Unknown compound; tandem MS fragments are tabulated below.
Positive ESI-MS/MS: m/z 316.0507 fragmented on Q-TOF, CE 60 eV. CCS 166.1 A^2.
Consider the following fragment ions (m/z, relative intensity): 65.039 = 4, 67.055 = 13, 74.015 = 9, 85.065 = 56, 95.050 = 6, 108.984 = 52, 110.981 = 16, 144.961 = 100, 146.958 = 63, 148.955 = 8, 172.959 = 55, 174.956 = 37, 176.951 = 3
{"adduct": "[M+H]+", "formula": "C14H15Cl2NO3", "smiles": "COC(=O)CC(NC(=O)c1cccc(Cl)c1Cl)C1CC1"}
